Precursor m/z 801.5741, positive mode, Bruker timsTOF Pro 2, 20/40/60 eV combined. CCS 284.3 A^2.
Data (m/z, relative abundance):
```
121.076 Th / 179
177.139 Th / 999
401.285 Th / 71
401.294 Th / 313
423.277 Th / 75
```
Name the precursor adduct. [2M+H]+. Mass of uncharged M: 400.2838. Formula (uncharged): C23H36N4O2. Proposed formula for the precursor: C46H73N8O4+. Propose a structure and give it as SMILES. CC(C)(C)n1ncc2c1CCCC2NC(=O)C1CCCN1C(=O)C1CCCCC1.
